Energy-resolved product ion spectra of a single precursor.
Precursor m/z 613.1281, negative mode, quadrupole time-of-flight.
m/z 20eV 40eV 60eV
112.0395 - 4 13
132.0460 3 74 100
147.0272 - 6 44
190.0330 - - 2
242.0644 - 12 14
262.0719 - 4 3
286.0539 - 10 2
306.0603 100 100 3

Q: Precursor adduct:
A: [2M-H]-
Q: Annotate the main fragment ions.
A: 306.0603 C15H13FNO3S-; 242.0644 C14H12NOS-; 147.0272 C9H7S-; 112.0395 C5H6NO2-
Q: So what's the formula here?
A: C15H14FNO3S
Q: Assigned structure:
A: O=C(Cc1csc2ccccc12)N1CCC(F)(C(=O)O)C1
